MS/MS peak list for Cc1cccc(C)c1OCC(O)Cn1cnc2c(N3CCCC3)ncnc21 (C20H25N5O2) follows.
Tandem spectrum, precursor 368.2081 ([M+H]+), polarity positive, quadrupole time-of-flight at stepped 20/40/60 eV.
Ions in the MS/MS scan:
No.	MZ	I
1	368.2087	1000
2	203.1168	699
3	202.1095	546
4	230.1405	323
5	160.0624	96
6	134.0593	86
7	190.1091	82
8	175.0860	48
9	174.0785	46
10	246.1354	34
CCS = 193.4
